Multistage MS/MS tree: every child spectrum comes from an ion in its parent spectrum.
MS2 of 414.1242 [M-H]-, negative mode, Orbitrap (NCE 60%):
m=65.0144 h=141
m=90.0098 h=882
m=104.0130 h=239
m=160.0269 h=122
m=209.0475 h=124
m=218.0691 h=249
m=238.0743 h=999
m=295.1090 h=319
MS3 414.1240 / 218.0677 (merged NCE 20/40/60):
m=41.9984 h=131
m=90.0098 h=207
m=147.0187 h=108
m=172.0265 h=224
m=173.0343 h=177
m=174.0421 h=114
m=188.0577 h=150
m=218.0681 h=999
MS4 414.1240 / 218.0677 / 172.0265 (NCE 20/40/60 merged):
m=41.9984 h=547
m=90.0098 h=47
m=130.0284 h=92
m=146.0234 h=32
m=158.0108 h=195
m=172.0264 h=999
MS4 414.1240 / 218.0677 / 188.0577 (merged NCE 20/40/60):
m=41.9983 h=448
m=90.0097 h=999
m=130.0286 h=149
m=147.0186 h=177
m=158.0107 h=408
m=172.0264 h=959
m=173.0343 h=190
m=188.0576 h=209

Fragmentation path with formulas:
C19H20N5O4S-, minus C10H12O2S gives C9H8N5O2-, minus C2H6O gives C7H2N5O-
C19H20N5O4S-, minus C10H12O2S gives C9H8N5O2-, minus CH2O gives C8H6N5O-
What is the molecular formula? C19H21N5O4S. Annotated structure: N#Cc1c(N2CCOCC2)n[nH]c1NC(=O)c1ccc(S(=O)(=O)CC2CC2)cc1.
